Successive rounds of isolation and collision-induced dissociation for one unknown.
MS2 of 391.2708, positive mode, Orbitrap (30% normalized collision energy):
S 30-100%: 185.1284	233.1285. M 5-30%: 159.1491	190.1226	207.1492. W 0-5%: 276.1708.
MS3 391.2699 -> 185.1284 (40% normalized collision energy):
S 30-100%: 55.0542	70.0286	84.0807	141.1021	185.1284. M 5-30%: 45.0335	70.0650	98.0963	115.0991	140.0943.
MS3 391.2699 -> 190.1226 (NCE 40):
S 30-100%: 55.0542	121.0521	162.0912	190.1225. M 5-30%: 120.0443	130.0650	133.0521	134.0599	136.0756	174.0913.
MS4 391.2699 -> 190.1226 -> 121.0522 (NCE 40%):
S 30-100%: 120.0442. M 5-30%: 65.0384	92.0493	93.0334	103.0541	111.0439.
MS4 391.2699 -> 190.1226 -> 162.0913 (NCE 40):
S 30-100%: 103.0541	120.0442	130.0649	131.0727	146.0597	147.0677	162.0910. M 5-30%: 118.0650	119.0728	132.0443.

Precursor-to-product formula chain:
C21H35N4O3+ -(C12H18N2O)-> C9H17N2O2+
C21H35N4O3+ -(C9H19N3O2)-> C12H16NO+ -(C5H9)-> C7H7NO+
C21H35N4O3+ -(C9H19N3O2)-> C12H16NO+ -(C2H4)-> C10H12NO+
Which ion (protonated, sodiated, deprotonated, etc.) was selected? [M+H]+
Formula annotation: C21H34N4O3
Structure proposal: c1ccc(OC)c(N2CCC(NC(=O)NCCN3CCOC(C)(C)C3)CC2)c1
